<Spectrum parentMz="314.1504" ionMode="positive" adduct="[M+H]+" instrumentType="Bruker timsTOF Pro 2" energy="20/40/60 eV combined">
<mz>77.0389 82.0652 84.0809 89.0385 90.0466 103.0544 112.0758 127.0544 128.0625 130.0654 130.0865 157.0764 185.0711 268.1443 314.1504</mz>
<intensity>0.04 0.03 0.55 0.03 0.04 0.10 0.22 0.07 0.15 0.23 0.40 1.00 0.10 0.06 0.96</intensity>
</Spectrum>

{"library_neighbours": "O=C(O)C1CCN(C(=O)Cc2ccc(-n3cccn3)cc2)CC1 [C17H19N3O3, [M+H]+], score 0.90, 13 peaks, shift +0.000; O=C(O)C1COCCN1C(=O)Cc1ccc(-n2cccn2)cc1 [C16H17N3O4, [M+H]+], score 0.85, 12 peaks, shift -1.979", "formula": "C17H19N3O3", "name": "3-methyl-1-{2-[4-(1H-pyrazol-1-yl)phenyl]acetyl}pyrrolidine-3-carboxylic acid", "smiles": "CC1(C(=O)O)CCN(C(=O)Cc2ccc(-n3cccn3)cc2)C1"}
